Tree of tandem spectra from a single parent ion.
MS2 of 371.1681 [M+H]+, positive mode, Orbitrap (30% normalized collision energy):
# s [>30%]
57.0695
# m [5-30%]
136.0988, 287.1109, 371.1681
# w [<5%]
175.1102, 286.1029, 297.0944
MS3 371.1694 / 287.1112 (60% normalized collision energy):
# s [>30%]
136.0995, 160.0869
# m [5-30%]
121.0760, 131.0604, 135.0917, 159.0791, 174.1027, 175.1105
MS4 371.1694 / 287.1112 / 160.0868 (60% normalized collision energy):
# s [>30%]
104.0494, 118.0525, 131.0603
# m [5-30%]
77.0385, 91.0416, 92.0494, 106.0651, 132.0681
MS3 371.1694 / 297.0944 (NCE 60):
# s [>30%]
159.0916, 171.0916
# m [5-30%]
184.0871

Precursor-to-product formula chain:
C17H22F3N4O2+, minus C5H8O gives C12H14F3N4O+
C17H22F3N4O2+, minus CH11FO2 gives C16H11F2N4+
1. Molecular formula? C17H21F3N4O2
2. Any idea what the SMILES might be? CN(C)c1ccc(NC(=O)C(C)(C)C)c(Cc2nnc(C(F)(F)F)o2)c1
